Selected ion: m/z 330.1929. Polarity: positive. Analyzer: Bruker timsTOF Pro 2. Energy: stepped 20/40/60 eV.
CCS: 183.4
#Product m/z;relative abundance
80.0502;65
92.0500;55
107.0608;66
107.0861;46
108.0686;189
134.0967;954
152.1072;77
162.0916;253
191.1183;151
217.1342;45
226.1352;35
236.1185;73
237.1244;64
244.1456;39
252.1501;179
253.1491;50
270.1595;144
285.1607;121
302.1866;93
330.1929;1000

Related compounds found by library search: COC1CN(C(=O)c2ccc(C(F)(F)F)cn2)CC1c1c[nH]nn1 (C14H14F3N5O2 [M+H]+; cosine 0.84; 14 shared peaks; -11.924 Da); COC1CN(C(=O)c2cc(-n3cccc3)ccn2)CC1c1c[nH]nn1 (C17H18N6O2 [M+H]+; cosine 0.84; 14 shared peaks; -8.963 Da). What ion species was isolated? [M+H]+. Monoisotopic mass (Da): 329.1852. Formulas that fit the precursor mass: C17H23N5O2 (+1.4 ppm), C12H24ClN9 (+4.0 ppm), C11H25F2N5O4 (-5.6 ppm); 26 CHNOPSFCl formulas within 10 ppm. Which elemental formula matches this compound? C17H23N5O2. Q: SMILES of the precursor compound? COC1CN(C(=O)c2ccc(C(C)(C)C)cn2)CC1c1c[nH]nn1. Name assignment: 5-tert-butyl-2-[(3S,4S)-3-methoxy-4-(1H-1,2,3-triazol-4-yl)pyrrolidine-1-carbonyl]pyridine.
